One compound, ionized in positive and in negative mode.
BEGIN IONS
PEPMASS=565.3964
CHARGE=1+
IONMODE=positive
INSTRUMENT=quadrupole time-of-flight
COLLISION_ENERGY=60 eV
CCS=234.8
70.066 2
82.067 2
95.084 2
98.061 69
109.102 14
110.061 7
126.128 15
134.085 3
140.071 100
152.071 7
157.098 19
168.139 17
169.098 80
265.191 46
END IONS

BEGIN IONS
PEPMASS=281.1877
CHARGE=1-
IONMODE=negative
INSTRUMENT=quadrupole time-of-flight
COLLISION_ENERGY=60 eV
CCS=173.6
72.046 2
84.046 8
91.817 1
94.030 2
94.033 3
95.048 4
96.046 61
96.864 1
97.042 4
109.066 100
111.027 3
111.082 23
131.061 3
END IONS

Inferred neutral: 282.1946 from 565.3964 as [2M+H]+; 282.1950 from 281.1877 as [M-H]-
Formula: C15H26N2O3
Fragments: from the [2M+H]+ precursor, 169.098 C8H13N2O2+; 168.139 C10H18NO+; 157.098 C7H13N2O2+; 140.071 C7H10NO2+; 98.061 C5H8NO+
Smiles: CC1(C)CCCC1(O)CNC(=O)CC1CCCC(=O)N1
Name: N-[(1-hydroxy-2,2-dimethylcyclopentyl)methyl]-2-(6-oxopiperidin-2-yl)acetamide
